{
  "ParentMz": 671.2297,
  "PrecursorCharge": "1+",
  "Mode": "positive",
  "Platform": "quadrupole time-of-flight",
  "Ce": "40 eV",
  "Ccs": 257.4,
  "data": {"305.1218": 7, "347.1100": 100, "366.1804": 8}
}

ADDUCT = [2M+Na]+
FORMULA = C15H15F3N4O
